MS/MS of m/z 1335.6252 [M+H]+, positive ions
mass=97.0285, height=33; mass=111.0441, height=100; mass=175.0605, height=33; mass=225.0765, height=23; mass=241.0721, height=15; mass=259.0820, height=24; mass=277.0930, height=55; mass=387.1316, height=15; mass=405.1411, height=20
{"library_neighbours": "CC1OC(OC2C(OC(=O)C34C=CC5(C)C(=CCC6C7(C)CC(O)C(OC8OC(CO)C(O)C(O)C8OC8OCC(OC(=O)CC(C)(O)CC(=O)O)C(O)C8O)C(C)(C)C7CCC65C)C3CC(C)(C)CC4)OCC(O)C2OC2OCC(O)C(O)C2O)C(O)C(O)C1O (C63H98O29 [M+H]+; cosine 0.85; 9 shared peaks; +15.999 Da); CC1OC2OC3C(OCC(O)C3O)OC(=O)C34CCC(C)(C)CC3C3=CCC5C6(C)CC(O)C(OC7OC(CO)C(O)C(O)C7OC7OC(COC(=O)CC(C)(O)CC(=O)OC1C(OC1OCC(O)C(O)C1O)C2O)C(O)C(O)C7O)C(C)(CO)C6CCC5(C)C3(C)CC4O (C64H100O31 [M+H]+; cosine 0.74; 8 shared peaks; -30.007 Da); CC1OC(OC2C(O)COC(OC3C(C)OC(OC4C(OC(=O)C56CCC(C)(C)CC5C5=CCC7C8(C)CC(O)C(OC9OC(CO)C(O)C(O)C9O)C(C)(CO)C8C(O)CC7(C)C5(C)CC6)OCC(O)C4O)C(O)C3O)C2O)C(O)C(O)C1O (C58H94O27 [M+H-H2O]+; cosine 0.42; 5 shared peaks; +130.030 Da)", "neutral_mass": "1334.6143", "formula": "C63H98O30", "class": "Prenol lipids / Triterpenoids", "np_class": "Terpenoids > Triterpenoids > Oleanane triterpenoids", "smiles": "CC1OC2OC3C(OCC(O)C3O)OC(=O)C34CCC(C)(C)CC3C3=CCC5C6(C)CC(O)C(OC7OC(CO)C(O)C(O)C7OC7OCC(OC(=O)CC(C)(O)CC(=O)OC1C(OC1OCC(O)C(O)C1O)C2O)C(O)C7O)C(C)(CO)C6CCC5(C)C3(C)CC4O", "name": "Tubeimoside II", "reported_from": "Bolbostemma paniculatum", "instrument": "Orbitrap ID-X", "collision_energy": "NCE 15%"}
